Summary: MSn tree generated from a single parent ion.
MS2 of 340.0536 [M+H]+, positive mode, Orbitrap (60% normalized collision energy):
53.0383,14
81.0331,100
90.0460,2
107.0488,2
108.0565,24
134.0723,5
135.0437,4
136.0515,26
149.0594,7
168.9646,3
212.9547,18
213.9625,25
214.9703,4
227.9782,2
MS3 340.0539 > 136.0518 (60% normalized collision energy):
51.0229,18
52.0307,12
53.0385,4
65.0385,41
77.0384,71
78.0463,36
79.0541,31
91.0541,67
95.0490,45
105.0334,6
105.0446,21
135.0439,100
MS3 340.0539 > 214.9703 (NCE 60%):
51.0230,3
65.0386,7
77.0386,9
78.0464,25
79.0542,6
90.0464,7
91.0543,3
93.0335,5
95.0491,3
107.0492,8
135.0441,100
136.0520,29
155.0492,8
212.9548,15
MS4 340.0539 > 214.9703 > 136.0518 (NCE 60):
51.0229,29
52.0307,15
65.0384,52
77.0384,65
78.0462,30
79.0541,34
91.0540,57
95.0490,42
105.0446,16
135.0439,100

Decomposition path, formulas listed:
C15H19BrNO3+ -(C7H11NO)-> C8H8BrO2+
Give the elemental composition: C15H18BrNO3
Resolved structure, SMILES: CCOc1c(CNCc2ccco2)cc(Br)cc1OC
What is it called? N-(5-bromo-2-ethoxy-3-methoxybenzyl)-N-(2-furylmethyl)amine
